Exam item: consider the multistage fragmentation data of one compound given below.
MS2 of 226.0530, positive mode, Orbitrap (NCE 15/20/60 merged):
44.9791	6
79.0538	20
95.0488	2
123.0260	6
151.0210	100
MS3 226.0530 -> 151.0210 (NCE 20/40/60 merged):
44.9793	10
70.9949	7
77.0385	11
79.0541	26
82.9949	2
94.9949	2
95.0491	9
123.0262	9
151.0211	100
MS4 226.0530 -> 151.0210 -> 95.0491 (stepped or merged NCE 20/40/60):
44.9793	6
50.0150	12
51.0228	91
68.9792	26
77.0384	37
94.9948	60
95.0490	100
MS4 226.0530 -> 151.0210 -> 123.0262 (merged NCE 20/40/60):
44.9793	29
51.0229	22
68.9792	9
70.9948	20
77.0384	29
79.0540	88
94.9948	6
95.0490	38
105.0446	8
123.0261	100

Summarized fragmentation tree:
C10H12NO3S+ -(C2H5NO2)-> C8H7OS+ -(C2S)-> C6H7O+
C10H12NO3S+ -(C2H5NO2)-> C8H7OS+ -(CO)-> C7H7S+
adduct: [M+H]+
formula: C10H11NO3S
smiles: O=C(O)CNC(=O)c1cc2c(s1)CCC2
